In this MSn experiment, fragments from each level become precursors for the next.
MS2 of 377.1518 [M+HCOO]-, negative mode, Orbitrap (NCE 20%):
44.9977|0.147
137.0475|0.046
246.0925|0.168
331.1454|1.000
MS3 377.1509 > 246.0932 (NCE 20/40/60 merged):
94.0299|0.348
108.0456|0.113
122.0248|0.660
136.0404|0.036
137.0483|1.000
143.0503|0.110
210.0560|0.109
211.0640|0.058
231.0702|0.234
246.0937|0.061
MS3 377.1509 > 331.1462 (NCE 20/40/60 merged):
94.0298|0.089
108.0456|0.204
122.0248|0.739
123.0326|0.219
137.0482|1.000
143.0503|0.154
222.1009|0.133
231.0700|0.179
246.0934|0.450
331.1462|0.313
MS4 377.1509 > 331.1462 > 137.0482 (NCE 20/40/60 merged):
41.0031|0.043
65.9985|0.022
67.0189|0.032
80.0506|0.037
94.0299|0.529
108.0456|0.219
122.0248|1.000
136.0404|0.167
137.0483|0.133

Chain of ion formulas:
C19H22FN2O5- -(C5H9NO3)-> C14H13FNO2-
C19H22FN2O5- -(CH2O2)-> C18H20FN2O3- -(C11H13FNO)-> C7H7NO2-
FORMULA	C18H21FN2O3
SMILES	Cc1cc(=O)c(OCc2ccccc2F)cn1CC(=O)NC(C)C
